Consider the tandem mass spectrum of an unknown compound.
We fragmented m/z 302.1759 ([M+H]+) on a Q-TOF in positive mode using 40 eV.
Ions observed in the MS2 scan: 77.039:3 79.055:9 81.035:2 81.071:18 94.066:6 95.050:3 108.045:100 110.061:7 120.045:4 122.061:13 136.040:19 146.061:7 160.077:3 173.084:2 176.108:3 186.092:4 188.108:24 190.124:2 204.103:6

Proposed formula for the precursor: C18H24NO3+
Top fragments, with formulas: 188.108 C12H14NO+, 136.040 C7H6NO2+, 108.045 C6H6NO+
Label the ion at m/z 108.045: C6H6NO+
Which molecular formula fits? C18H23NO3
What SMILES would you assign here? O=C(Nc1ccc(OC2CCCCC2O)cc1)C1CC=CC1
